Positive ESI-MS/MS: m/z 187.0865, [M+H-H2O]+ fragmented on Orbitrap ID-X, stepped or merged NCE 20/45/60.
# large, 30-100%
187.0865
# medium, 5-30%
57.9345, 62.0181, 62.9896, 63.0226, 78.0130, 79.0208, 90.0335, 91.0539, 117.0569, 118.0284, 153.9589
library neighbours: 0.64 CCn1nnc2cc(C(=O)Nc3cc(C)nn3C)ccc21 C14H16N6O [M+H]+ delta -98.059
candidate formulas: C11H12N2O2 (-0.4 ppm), C6H13ClN6 (+3.8 ppm)
formula: C11H12N2O2
precursor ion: C11H11N2O+
fragments: 118.0284 C7H4NO+, 117.0569 C8H7N+, 90.0335 C6H4N+
groups: carboxylic acid; aniline nitrogen; benzene ring
name: 4-(3-methyl-4,5-dihydro-1H-pyrazol-1-yl)benzoic acid
smiles: N1(c2ccc(C(=O)O)cc2)CCC(C)=N1
